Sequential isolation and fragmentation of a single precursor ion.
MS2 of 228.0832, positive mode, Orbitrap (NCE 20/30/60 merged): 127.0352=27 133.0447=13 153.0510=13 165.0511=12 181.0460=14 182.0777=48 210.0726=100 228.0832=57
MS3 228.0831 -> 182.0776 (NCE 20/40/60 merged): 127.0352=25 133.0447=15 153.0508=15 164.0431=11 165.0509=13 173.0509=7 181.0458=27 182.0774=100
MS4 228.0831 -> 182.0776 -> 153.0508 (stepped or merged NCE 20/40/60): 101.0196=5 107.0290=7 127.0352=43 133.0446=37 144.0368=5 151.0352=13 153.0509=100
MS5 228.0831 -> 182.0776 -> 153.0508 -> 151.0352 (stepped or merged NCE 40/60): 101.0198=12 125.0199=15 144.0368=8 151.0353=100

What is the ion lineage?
C11H12F2NO2+ -(CH2O2)-> C10H10F2N+ -(CH3N)-> C9H7F2+ -(H2)-> C9H5F2+
1. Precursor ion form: [M+H]+
2. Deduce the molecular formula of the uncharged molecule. C11H11F2NO2
3. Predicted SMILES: O=C(O)C1CNCC1c1ccc(F)cc1F
4. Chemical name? (3S,4R)-4-(2,4-DIFLUOROPHENYL)PYRROLIDINE-3-CARBOXYLIC ACID
